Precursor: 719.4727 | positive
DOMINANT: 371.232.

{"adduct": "[2M+Na]+", "formula": "C20H32N2O3", "smiles": "OCCOC1CCN(C(=O)NCC(C)(C)c2ccc(C)cc2C)CC1", "instrument": "Bruker timsTOF Pro 2", "collision_energy": "20/40/60 eV combined", "ccs": "267.9"}
